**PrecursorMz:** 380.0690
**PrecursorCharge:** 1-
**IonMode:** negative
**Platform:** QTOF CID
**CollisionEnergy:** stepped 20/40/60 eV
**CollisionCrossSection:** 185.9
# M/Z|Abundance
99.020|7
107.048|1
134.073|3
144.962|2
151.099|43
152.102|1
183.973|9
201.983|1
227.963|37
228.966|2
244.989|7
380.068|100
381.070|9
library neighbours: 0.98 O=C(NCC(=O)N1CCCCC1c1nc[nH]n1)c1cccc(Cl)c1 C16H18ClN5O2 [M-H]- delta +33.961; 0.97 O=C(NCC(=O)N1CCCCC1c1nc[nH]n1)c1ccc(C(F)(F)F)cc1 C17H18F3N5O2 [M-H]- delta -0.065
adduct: [M-H]-
candidate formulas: C19H18ClF2NOS (-0.8 ppm), C16H17Cl2N5O2 (+0.9 ppm), C15H17ClN5O3P (+1.4 ppm), C14H15N5O6S (+5.2 ppm), C14H10F3N7O3 (-9.0 ppm); 158 CHNOPSFCl formulas within 10 ppm
formula: C16H17Cl2N5O2
smiles: O=C(NCC(=O)N1CCCCC1c1nc[nH]n1)c1ccc(Cl)c(Cl)c1
name: 3,4-dichloro-N-{2-oxo-2-[2-(1H-1,2,4-triazol-3-yl)piperidin-1-yl]ethyl}benzamide
